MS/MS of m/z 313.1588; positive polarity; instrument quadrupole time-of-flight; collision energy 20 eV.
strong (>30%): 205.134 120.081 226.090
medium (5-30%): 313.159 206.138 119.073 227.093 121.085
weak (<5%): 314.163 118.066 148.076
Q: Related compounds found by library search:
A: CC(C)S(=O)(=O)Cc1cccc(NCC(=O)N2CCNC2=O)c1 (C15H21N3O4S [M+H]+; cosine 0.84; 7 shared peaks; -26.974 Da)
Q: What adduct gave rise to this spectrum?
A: [M+H]+
Q: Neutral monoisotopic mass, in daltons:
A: 312.1508
Q: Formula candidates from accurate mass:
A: C15H22ClFN4 (-0.6 ppm), C10H19F3N6O2 (-2.0 ppm), C15H24N2O3S (+2.4 ppm), C13H26F2N2S2 (+3.1 ppm), C9H25N6O2PS (+5.7 ppm); 34 CHNOPSFCl formulas within 10 ppm
Q: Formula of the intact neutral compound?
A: C15H24N2O3S
Q: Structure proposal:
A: CCCNC(=O)CNc1cccc(CS(=O)(=O)C(C)C)c1
